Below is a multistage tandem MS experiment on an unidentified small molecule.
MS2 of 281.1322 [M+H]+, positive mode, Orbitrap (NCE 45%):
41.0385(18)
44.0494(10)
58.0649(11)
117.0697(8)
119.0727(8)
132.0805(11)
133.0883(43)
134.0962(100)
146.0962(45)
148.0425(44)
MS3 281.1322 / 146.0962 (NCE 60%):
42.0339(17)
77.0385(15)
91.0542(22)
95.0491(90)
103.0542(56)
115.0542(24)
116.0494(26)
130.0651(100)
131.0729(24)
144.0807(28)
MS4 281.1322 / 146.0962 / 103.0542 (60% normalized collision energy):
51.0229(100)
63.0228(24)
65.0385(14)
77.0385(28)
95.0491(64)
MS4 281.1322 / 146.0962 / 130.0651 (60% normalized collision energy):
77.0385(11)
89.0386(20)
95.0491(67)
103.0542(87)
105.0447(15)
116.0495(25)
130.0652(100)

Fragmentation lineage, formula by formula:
C14H21N2O2S+, minus C4H9NO2S gives C10H12N+, minus C2H5N gives C8H7+
C14H21N2O2S+, minus C4H9NO2S gives C10H12N+, minus CH4 gives C9H8N+
State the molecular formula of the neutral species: C14H20N2O2S
Write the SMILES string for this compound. CN1CCN(S(=O)(=O)C2CC2)C(c2ccccc2)C1
